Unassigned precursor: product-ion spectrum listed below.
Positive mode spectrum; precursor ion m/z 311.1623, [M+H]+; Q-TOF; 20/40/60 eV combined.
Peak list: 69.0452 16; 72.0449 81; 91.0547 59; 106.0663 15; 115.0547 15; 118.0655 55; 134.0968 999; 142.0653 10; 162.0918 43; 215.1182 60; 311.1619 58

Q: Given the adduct [M+H]+, what is the neutral mass? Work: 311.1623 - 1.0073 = 310.1550 Da.
Against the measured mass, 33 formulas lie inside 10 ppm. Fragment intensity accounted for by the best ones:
C13H19FN6O2 -1.1 ppm, 100%
C16H18N6O +2.6 ppm, 100%
C14H23N4O2P -2.7 ppm, 100%
C13H22N6OS -8.2 ppm, 100%
Tied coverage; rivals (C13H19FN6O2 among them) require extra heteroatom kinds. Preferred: C16H18N6O, +2.6 ppm, RDBE 11.
The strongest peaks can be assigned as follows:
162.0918 C10H12NO+, loss of C6H7N5
134.0968 C9H12N+, loss of C7H7N5O
118.0655 C8H8N+, loss of C8H11N5O
91.0547 C7H7+, loss of C9H12N6O; benzyl/tropylium
72.0449 C3H6NO+, loss of C13H13N5
Annotation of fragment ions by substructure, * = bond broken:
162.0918 *C(C(=O)N(C)C)c1ccccc1
91.0547 *C(*)c1ccccc1
72.0449 *C(=O)N(C)C
Assigned: 2-{4-[(1H-imidazol-1-yl)methyl]-1H-1,2,3-triazol-1-yl}-N,N-dimethyl-2-phenylacetamide / C16H18N6O / CN(C)C(=O)C(c1ccccc1)n1cc(Cn2ccnc2)nn1
